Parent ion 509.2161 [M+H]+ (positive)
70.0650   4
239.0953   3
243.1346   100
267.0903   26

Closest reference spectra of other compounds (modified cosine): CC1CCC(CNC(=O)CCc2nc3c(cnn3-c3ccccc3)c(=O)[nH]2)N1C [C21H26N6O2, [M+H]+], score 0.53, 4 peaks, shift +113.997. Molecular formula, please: C24H33ClN4O6. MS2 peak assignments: 267.0903 C13H16ClN2O2+, 243.1346 C11H19N2O4+, 70.0650 C4H8N+. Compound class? Amino acids, peptides, and analogues. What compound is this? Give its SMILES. c1cc(C(=O)NC(C(=O)N2CCCC2C(=O)NC2CC(=O)OC2OCC)C(C)(C)C)cc(Cl)c1N. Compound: Belnacasan. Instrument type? Orbitrap ID-X. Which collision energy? NCE 15%.
